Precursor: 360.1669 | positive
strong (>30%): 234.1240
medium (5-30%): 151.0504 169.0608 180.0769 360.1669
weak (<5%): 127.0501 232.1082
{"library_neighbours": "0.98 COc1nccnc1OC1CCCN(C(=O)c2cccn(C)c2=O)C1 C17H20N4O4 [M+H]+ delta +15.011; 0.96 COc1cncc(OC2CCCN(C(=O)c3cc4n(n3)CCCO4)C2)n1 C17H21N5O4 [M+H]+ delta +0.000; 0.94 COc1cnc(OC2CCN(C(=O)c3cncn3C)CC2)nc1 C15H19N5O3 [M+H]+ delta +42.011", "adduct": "[M+H]+", "candidate_formulas": "C17H21N5O4 (+0.8 ppm), C13H25F3N3O3P (+3.0 ppm), C20H20F3N3 (-3.6 ppm), C11H30N5O2PS2 (+4.9 ppm); 32 CHNOPSFCl formulas within 5 ppm", "formula": "C17H21N5O4", "rdbe": "10", "groups": "amide; methoxy; piperidine; pyrazole; pyrimidine", "smiles": "COc1cnc(OC2CCN(C(=O)c3cc4n(n3)CCCO4)CC2)nc1", "instrument": "Orbitrap ID-X", "collision_energy": "NCE 20"}
